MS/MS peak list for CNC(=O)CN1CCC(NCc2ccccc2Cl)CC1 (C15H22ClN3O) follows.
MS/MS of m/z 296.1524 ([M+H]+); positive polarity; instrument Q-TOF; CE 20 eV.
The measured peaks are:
strong, 30-100%: 296.1529 [C15H23ClN3O+] 155.1186 [C8H15N2O+]
medium, 5-30%: 101.0720 [C4H9N2O+] 96.0817 [C6H10N+]
weak, 0-5%: 237.1161 [C13H18ClN2+] 124.0767 [C7H10NO+]
